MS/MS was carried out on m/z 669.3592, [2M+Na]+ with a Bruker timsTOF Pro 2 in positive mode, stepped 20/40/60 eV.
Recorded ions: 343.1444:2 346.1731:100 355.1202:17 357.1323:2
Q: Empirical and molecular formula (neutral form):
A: C16H25N3O4
Q: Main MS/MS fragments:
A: 346.1731 C16H25N3NaO4+
